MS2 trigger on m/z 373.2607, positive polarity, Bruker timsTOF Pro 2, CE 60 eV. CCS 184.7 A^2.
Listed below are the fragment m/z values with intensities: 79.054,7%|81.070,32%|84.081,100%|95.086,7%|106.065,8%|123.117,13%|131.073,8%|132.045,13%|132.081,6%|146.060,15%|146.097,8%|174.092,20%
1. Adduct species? [M+H]+
2. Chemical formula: C21H32N4O2
3. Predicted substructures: amide, secondary amine, urea, benzene ring, piperidine
4. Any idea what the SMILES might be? O=C(NCc1cccc(NC(=O)C2CC2)c1)NC1CC(C)(C)NC(C)(C)C1
